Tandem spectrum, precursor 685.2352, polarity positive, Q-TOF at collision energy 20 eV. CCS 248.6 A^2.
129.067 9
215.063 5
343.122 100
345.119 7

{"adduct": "[2M+H]+", "formula": "C19H19ClN2O2", "precursor_ion": "C38H39Cl2N4O4+", "fragments": "343.122 C19H20ClN2O2+, 215.063 C14H12Cl+, 129.067 C5H9N2O2+", "smiles": "O=C1CCC(C(=O)NC(Cc2ccccc2Cl)c2ccccc2)N1", "name": "(2R)-N-[2-(2-chlorophenyl)-1-phenylethyl]-5-oxopyrrolidine-2-carboxamide"}
